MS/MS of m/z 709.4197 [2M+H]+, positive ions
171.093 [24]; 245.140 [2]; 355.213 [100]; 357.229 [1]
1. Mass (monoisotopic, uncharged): 354.2056
2. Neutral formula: C20H26N4O2
3. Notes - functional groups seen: amide; benzene ring; imidazole
4. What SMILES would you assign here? CC(NC(=O)CNC(=O)C1CCCCC1)c1ccc(-n2ccnc2)cc1
5. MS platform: Bruker timsTOF Pro 2
6. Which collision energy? 20/40/60 eV combined
7. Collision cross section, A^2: 262.2
